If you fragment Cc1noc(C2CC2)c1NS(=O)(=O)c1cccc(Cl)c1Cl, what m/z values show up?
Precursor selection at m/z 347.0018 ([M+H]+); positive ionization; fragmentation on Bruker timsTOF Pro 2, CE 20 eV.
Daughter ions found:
#,m/z,int %
1,69.0344,16
2,69.0456,8
3,109.0766,5
4,110.0844,6
5,112.0762,17
6,123.0559,23
7,126.0423,4
8,138.0793,62
9,192.9284,100
10,208.9232,7
11,347.0026,23
